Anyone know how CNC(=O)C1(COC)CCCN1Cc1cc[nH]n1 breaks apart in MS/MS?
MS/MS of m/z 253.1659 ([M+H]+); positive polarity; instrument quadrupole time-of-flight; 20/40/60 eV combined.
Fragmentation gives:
(81.0448, 435) [C4H5N2+] (98.0602, 231) [C5H8NO+] (113.0839, 136) (114.0916, 200) [C6H12NO+] (162.1033, 126) [C9H12N3+] (194.1294, 999) [C10H16N3O+] (221.1402, 107) [C11H17N4O+] (253.1661, 134) [C12H21N4O2+]
